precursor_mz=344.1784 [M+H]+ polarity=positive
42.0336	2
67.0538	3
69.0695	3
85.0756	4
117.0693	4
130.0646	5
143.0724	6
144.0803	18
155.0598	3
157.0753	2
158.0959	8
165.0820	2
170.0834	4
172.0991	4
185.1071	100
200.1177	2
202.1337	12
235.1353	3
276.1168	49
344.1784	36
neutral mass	343.1718
candidate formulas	C19H25N3OS (-2.1 ppm), C13H30ClN3O3S (+4.3 ppm), C19H22FN3O2 (+4.4 ppm); 22 CHNOPSFCl formulas within 5 ppm
formula	C19H25N3OS
smiles	Cn1cc(-c2ccc(CCNC(=O)CSC3CCCC3)cc2)cn1
name	2-(cyclopentylsulfanyl)-N-{2-[4-(1-methyl-1H-pyrazol-4-yl)phenyl]ethyl}acetamide
instrument	Orbitrap ID-X
collision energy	merged NCE 20/30/60
